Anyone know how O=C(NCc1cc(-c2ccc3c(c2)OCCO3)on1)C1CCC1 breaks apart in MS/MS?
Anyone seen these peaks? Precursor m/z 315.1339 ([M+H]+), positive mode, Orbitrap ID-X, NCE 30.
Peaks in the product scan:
[[233.0922,999] [55.0541,820] [83.0490,328] [188.0706,168] [234.0764,62] [297.1237,61] [84.0806,54] [163.0390,54] [114.0911,32] [112.0756,21]]
